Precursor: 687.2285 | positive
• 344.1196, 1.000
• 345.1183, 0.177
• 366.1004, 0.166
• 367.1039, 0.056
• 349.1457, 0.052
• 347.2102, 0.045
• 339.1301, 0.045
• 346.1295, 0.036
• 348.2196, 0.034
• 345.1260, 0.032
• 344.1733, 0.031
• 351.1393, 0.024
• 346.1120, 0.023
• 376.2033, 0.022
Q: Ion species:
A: [2M+H]+
Q: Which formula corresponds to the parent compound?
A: C16H17N5O2S
Q: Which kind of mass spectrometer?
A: Bruker timsTOF Pro 2
Q: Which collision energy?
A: 20 eV
Q: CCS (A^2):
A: 259.7
